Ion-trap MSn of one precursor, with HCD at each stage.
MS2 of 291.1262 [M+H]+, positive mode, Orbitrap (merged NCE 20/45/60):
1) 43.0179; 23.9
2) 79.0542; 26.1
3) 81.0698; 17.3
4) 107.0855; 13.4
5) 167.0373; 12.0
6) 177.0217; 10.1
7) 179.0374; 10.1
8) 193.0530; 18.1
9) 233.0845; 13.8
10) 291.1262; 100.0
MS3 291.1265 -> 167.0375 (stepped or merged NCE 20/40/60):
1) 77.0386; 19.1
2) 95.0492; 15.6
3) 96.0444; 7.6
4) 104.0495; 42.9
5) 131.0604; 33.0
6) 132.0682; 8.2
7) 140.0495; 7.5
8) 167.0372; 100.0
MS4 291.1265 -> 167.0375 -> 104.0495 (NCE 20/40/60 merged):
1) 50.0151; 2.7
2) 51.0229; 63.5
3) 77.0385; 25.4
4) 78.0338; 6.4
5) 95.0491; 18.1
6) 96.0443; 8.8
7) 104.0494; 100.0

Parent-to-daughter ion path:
C16H20ClN2O+ -(C8H12O)-> C8H8ClN2+ -(CH2ClN)-> C7H6N+
1. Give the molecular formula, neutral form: C16H19ClN2O
2. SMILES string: Cc1c(N2C3CCC2CC(C)(O)C3)ccc(C#N)c1Cl
